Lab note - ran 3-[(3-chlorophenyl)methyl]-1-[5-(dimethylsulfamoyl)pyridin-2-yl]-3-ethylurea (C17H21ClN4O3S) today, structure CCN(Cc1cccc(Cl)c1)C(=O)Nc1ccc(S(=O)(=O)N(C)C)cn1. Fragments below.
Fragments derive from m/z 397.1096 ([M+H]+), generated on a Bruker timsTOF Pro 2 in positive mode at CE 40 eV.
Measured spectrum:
Abundant (30-100%): 125.0161 | Less abundant (5-30%): 228.0440; 185.0023 | Low abundance (0-5%): 137.0353; 89.0391; 170.0736
